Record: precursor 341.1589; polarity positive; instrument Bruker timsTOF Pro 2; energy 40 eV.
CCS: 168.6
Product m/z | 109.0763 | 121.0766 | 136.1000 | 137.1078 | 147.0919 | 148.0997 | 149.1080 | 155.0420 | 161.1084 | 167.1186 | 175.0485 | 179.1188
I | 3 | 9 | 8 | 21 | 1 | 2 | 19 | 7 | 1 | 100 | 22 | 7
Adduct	[M+H]+
Formula	C16H19F3N4O
Smiles	CCn1ccnc1C1OCCC1CNc1cccc(C(F)(F)F)n1
Name	N-{[(2R,3S)-2-(1-ethyl-1H-imidazol-2-yl)oxolan-3-yl]methyl}-6-(trifluoromethyl)pyridin-2-amine
